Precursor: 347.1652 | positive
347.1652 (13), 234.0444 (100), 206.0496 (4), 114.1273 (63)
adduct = [M+H]+
candidate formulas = C16H22N6OS (+1.0 ppm), C12H25ClF2N4O3 (-1.2 ppm), C13H29ClFN2O3P (-2.6 ppm), C11H17F3N10 (-3.0 ppm); 30 CHNOPSFCl formulas within 5 ppm
formula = C16H22N6OS
fragments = 234.0444 C9H8N5OS+; 206.0496 C8H8N5S+; 114.1273 C7H16N+
smiles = n1cc(C(c2sc3ncnn3c2O)N(C)C2CCCCC2)cn1C
instrument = Orbitrap ID-X
collision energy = NCE 20%
